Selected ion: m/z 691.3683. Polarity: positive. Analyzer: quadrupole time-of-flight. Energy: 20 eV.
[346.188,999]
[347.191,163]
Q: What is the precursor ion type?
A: [2M+H]+
Q: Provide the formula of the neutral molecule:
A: C17H23N5O3
Q: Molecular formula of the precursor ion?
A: C34H47N10O6+
